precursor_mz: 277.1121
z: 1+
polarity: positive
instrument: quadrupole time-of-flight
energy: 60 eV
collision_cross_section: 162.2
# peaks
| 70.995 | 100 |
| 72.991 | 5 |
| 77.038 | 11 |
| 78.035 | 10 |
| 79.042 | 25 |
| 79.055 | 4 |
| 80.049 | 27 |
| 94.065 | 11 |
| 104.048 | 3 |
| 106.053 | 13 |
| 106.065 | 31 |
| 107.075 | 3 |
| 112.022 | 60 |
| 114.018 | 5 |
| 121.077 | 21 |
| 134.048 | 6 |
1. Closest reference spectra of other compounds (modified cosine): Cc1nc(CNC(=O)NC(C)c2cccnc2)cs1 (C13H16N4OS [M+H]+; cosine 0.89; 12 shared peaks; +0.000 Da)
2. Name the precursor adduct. [M+H]+
3. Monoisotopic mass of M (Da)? 276.1045
4. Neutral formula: C13H16N4OS
5. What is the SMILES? Cc1nc(CNC(=O)NC(C)c2ccncc2)cs1
6. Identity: 3-[(2-methyl-1,3-thiazol-4-yl)methyl]-1-[1-(pyridin-4-yl)ethyl]urea
